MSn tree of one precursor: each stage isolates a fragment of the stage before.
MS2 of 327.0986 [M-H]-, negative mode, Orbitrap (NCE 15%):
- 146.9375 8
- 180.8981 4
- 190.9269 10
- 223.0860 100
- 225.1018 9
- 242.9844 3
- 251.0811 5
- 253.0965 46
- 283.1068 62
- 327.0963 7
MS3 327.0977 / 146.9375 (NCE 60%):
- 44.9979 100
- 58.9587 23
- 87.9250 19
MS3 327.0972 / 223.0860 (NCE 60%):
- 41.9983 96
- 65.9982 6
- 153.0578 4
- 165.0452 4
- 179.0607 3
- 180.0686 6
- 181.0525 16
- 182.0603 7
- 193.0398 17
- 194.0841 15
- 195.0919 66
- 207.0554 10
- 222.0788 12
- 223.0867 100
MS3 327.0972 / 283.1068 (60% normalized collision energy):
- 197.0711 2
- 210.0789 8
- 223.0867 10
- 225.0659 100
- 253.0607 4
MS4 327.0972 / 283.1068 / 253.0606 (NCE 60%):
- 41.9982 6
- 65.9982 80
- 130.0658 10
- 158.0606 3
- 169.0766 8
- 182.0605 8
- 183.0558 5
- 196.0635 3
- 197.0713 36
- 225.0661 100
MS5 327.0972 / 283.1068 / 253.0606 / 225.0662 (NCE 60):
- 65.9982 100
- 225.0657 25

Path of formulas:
C17H15N2O5-, minus C3H4O4 gives C14H11N2O-
C17H15N2O5-, minus CO2 gives C16H15N2O3-, minus C2H6 gives C14H9N2O3-, minus CO gives C13H9N2O2-
Formula: C17H16N2O5
Class: Diazanaphthalenes / Naphthyridines
Smiles: c1(OC)cc2nc(O)c3c(C)nc(C)c(C(=O)O)c3c2cc1OC
